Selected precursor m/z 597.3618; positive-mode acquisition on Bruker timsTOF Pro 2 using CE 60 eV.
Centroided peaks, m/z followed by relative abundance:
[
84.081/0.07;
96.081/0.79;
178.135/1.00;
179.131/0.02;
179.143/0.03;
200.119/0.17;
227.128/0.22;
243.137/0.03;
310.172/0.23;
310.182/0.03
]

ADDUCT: [2M+Na]+
FORMULA: C14H21N7
SMILES: Cc1cnn(CC2CCCN2Cc2nnnn2C2CC2)c1
